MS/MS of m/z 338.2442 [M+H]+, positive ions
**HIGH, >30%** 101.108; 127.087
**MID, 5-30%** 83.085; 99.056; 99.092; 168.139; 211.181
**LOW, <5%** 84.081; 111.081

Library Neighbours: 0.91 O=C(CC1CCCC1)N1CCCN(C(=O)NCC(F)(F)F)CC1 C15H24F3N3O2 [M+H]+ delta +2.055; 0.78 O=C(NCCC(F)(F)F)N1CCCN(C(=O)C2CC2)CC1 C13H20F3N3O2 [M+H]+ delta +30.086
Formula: C18H31N3O3
Smiles: O=C(CC1CCCC1)N1CCCN(C(=O)NCC2CCCO2)CC1
Instrument: Bruker timsTOF Pro 2
Collision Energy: 40 eV
Ccs: 179.5
